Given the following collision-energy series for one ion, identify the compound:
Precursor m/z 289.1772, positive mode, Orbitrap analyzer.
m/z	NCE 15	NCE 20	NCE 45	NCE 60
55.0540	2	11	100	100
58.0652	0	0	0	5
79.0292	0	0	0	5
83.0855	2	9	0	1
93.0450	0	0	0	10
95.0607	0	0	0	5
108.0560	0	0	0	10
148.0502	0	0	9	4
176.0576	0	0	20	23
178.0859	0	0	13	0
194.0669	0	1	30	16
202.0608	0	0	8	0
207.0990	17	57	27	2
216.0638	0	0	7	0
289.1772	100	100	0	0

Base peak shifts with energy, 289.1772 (C14H21N6O+) first, then 55.0540 (C4H7+) at the top of the ramp.
ADDUCT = [M+H]+
FRAGMENTS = 207.0990 C8H11N6O+, 176.0576 C7H6N5O+, 55.0540 C4H7+
FORMULA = C14H20N6O
SMILES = CN(C(=O)c1n[nH]nc1-c1ccnn1C)C1CC(C)(C)C1
